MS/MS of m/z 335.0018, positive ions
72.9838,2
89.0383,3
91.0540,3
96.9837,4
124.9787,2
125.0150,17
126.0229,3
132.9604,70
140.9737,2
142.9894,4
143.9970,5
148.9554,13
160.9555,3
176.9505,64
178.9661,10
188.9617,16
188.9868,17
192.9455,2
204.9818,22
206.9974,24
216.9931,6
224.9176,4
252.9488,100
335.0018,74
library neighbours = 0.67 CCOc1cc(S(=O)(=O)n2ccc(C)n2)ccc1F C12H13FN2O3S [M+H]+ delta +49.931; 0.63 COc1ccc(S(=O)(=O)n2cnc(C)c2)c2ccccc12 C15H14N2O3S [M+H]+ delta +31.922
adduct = [M+H]+
neutral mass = 333.9946
formula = C12H12Cl2N2O3S
precursor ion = C12H13Cl2N2O3S+
diagnostic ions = 125.0150 = chlorobenzyl
smiles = CCOc1cc(Cl)c(S(=O)(=O)n2ccnc2C)cc1Cl
instrument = Orbitrap ID-X
collision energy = stepped or merged NCE 20/30/60
